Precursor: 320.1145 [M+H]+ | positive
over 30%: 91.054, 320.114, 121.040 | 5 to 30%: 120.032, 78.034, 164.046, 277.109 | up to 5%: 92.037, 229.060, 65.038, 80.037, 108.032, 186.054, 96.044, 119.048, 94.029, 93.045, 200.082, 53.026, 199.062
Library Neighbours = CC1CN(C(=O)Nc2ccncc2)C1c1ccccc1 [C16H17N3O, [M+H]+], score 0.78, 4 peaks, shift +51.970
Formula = C17H13N5O2
Fragments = 229.060 C10H7N5O2+, 164.046 C7H6N3O2+, 91.054 C7H7+
Diagnostic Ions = 91.054 = benzyl/tropylium
Class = Organic oxygen compounds > Organooxygen compounds > Ethers
Smiles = O=c1nc(Oc2cnn(Cc3ccccc3)c2)[nH]c2cnccc12
Instrument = Orbitrap ID-X
Collision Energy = NCE 20/45/60 merged
